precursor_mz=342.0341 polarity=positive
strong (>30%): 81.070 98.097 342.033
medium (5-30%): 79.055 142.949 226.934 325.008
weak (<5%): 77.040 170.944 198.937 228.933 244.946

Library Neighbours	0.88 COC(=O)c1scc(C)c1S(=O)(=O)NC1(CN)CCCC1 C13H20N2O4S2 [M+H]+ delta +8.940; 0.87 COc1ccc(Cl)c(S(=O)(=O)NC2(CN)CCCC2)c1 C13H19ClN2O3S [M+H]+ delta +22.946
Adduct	[M+H]+
Formula	C14H16BrNO4
Precursor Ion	C14H17BrNO4+
Groups	carboxylic acid, amide, alcohol, benzene ring, aryl bromide
Smiles	O=C(O)c1cc(Br)cc(C(=O)NCC2CCCC2O)c1
Instrument	Bruker timsTOF Pro 2
Collision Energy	20/40/60 eV combined
Ccs	181.0
